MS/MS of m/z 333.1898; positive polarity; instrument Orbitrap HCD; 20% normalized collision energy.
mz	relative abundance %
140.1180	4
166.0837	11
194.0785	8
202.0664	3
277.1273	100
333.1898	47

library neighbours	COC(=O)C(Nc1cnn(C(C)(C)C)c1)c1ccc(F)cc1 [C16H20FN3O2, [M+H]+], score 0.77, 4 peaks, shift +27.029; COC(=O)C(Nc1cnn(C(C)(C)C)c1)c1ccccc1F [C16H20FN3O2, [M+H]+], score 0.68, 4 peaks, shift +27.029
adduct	[M+H]+
formula	C15H23F3N4O
precursor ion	C15H24F3N4O+
fragments	277.1273 C11H16F3N4O+; 194.0785 C8H11F3NO+; 166.0837 C7H11F3N+; 140.1180 C7H14N3+
smiles	CC(C)(C)n1cc(NC(=O)C2CCCN(CC(F)(F)F)C2)cn1
